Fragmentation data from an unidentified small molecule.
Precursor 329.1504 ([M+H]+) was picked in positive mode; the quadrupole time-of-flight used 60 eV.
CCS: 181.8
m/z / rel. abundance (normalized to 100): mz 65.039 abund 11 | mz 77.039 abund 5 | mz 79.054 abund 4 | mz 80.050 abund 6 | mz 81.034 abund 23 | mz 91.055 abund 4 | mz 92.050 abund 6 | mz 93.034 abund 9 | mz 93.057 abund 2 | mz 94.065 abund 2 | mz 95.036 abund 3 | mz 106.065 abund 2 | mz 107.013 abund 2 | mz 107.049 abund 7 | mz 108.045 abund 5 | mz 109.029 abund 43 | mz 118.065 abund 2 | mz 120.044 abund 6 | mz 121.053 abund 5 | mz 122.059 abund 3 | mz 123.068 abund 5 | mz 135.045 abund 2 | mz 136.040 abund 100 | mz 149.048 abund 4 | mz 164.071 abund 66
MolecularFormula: C18H20N2O4
Give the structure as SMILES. COc1ccc(C)cc1NC(=O)CNc1cccc2c1OCCO2
